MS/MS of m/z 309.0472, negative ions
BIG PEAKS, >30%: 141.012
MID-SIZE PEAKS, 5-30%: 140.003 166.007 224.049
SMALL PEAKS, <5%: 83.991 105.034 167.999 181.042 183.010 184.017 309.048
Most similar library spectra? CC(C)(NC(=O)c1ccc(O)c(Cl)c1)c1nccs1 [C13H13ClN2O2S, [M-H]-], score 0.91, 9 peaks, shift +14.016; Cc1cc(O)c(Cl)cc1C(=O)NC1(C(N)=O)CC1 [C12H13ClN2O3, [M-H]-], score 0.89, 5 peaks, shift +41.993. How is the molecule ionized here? [M-H]-. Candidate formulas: C14H15ClN2O2S (+0.6 ppm), C7H18Cl2FN4O2P (+5.3 ppm), C16H16Cl2O2 (+5.6 ppm); 80 CHNOPSFCl formulas within 10 ppm. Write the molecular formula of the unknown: C14H15ClN2O2S. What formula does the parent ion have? C14H14ClN2O2S-. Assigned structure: Cc1cc(O)c(Cl)cc1C(=O)NC(C)(C)c1nccs1. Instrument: Bruker timsTOF Pro 2. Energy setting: 40 eV. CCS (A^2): 175.7.
